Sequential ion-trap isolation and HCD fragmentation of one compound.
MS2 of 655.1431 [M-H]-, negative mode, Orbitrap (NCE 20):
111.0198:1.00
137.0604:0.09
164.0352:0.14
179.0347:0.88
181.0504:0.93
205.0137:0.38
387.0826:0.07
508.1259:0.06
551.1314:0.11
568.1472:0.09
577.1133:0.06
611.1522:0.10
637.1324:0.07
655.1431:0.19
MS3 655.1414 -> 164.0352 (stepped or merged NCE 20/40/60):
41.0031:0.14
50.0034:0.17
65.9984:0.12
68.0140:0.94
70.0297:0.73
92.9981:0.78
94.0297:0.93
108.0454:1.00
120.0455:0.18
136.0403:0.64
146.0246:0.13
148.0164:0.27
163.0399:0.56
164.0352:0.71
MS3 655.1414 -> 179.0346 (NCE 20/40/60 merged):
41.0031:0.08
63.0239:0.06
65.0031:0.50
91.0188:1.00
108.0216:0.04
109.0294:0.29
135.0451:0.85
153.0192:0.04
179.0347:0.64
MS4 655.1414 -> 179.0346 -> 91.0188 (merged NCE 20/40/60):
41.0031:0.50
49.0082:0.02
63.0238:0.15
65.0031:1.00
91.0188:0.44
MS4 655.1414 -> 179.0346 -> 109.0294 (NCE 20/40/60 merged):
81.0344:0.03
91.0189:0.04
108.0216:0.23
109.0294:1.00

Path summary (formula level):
C30H27N2O15- -(C21H20N2O11)-> C9H7O4- -(C3H4O3)-> C6H3O-
C30H27N2O15- -(C21H20N2O11)-> C9H7O4- -(C3H2O2)-> C6H5O2-
Chemical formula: C30H28N2O15
What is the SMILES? C=C(Oc1cc(C(=O)OCC2OC(n3ccc(=O)[nH]c3=O)C(OC(C)=O)C2OC(=O)c2c(C)cc(O)cc2OC)ccc1O)C(=O)O
